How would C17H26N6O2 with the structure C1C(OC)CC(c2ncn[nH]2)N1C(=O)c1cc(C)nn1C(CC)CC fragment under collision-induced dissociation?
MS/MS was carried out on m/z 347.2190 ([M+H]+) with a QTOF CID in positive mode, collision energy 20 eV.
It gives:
mz,intensity,formula
277.1415,999,C12H17N6O2+
347.2194,188,C17H27N6O2+
182.0934,114,C8H12N3O2+
169.1092,74,C7H13N4O+
179.1186,52,C10H15N2O+
109.0402,43,C5H5N2O+
208.1093,40,C10H14N3O2+
245.1151,23,C11H13N6O+
150.0669,21,C7H8N3O+
137.0827,21,C6H9N4+
120.0562,20,C6H6N3+
Collision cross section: 182.8
